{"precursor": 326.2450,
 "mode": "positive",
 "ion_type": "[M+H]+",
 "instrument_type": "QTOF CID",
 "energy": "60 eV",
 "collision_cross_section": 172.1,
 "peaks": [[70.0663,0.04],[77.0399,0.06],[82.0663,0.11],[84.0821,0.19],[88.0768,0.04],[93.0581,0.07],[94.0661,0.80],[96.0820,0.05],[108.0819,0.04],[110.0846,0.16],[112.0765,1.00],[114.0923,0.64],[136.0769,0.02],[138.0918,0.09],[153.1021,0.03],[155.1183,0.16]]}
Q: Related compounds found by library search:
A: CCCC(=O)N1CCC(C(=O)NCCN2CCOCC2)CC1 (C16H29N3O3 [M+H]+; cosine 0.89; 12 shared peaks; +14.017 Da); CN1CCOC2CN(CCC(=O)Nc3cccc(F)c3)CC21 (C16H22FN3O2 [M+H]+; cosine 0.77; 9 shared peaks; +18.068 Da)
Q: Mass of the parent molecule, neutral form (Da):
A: 325.2365
Q: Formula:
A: C17H31N3O3
Q: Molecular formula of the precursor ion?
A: C17H32N3O3+
Q: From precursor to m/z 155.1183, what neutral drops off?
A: C9H17NO2
Q: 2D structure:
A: CC(C)(C)C(=O)N1CCC(C(=O)NCCN2CCOCC2)CC1
